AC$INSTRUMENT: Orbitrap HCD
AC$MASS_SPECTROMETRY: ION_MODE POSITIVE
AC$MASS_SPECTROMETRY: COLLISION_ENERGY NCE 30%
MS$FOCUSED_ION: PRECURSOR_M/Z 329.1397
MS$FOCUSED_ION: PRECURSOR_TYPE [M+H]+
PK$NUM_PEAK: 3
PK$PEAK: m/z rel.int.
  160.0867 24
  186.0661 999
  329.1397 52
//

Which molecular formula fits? C20H16N4O. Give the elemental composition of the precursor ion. C20H17N4O+. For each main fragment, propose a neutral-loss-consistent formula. 186.0661 C10H8N3O+. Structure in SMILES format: c1cc(NC(=O)c2cnn(-c3ccccn3)c2C)cc2ccccc12.
